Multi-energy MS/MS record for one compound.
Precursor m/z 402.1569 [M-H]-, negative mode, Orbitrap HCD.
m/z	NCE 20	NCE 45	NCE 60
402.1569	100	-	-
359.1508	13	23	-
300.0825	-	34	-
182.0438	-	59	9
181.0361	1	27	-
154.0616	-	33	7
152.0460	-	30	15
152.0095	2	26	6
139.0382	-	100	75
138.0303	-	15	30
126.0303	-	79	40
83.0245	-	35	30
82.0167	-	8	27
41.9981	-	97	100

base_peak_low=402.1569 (C22H20N5O3-); base_peak_high=41.9981 (CNO-)
1. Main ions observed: 359.1508 C21H19N4O2-, 182.0438 C6H6N4O3-, 181.0361 C6H5N4O3-, 154.0616 C6H8N3O2-, 152.0460 C6H6N3O2-, 152.0095 C5H2N3O3-, 139.0382 C5H5N3O2-, 138.0303 C5H4N3O2-
2. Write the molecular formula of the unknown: C22H21N5O3
3. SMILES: C1CN(C(=O)c2[nH]c(=O)[nH]c(=O)c2N)CCN1C1c2ccccc2-c2ccccc21
